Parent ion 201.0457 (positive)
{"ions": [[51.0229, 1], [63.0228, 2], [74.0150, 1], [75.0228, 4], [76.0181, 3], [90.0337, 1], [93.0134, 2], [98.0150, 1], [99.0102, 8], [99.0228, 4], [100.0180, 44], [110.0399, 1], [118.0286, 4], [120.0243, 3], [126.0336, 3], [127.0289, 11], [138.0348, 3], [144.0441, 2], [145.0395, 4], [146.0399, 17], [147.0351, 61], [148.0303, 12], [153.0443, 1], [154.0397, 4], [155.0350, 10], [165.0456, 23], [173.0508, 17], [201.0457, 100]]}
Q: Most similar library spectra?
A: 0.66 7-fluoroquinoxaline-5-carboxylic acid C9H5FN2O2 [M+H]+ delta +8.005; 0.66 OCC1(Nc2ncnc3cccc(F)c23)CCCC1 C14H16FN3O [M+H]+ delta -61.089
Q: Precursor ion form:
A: [M+H-H2O]+
Q: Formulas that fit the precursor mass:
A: C11H7FN2O2 (-0.8 ppm), C8H11ClF4 (+2.1 ppm), C12H11O2P (-3.1 ppm), C6H8ClFN6 (+3.2 ppm), C14H6N2O (+4.5 ppm); 6 CHNOPSFCl formulas within 5 ppm
Q: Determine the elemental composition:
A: C11H7FN2O2
Q: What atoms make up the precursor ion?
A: C11H6FN2O+
Q: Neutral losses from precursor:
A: CO (carbon monoxide) to 173.0508
Q: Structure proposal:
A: O=C(O)c1c(F)cccc1-c1ncccn1
Q: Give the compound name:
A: 2-fluoro-6-(pyrimidin-2-yl)benzoic acid
Q: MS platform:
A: Orbitrap ID-X, MSn scans merged into one pseudo-MS2
Q: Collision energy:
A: NCE 20/40/60 merged
